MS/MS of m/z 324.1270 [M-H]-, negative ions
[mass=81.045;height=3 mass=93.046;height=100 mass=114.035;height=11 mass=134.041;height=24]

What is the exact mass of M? 325.1339
Candidate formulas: C17H16FN5O (+1.2 ppm), C16H21ClFN3O (-4.4 ppm), C12H16F5N5 (+5.2 ppm); 39 CHNOPSFCl formulas within 10 ppm
Neutral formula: C17H16FN5O
Label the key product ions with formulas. 93.046 C5H5N2-
Loss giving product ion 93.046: C12H10FN3O
SMILES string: c1cc(-n2ccc(CCNC(=O)c3ccnnc3C)n2)ccc1F
Instrument: Bruker timsTOF Pro 2
Energy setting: 60 eV
Collision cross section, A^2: 184.8
